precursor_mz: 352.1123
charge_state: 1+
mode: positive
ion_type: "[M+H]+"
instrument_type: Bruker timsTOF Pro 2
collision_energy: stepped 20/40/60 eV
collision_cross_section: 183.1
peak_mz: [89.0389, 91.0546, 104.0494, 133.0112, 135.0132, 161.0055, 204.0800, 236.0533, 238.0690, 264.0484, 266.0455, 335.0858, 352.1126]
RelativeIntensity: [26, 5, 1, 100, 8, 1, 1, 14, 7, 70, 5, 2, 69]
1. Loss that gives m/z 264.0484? C3H8N2O
2. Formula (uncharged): C19H17N3O2S
3. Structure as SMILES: CN(CC(N)=O)C(=O)c1sc(-c2ccccc2)nc1-c1ccccc1
